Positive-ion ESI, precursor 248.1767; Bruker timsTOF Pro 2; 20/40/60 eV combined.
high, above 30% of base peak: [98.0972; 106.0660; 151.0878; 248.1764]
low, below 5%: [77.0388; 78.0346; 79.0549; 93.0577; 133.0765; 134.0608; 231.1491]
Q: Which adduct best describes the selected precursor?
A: [M+H]+
Q: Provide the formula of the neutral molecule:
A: C14H21N3O
Q: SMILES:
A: CC1(NC(=O)CCc2ccncc2)CCNCC1
